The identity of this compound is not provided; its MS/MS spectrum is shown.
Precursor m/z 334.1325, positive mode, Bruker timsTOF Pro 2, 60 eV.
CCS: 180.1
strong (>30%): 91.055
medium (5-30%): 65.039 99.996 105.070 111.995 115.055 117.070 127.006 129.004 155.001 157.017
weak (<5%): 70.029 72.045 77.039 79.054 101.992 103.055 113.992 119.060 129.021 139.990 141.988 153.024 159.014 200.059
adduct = [M+H]+
precursor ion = C17H21ClN3O2+
fragments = 155.001 C6H4ClN2O+; 127.006 C5H4ClN2+; 91.055 C7H7+
formula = C17H20ClN3O2
rdbe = 9
smiles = N(c1ncc(C(=O)N(C)C)cc1Cl)C(CO)Cc1ccccc1
